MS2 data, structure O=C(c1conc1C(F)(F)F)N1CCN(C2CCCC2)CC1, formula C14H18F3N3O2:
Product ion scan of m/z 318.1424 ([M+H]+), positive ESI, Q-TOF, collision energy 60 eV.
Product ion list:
mz_array <- c(233.053, 207.038, 163.996, 136.001, 115.995, 108.006, 92.031, 87.092, 68.995)
intensity_array <- c(3, 6, 100, 20, 16, 19, 2, 29, 22)
label <- c("C9H8F3N2O2+", "C7H6F3N2O2+", "C5HF3NO2+", "C4HF3NO+", "C4F2NO+", "C3HF3N+", "C3H4F2N+", "C4H11N2+", "CF3+")
